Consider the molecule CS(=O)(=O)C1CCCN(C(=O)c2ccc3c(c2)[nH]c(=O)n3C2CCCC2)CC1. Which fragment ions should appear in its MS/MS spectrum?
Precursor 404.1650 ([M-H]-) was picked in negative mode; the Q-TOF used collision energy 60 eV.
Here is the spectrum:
- Dominant (over 30%): 256.109, 324.171
- Intermediate (5 to 30%): 132.032, 200.095, 255.097, 255.102, 336.102
- Minor (up to 5%): 325.182
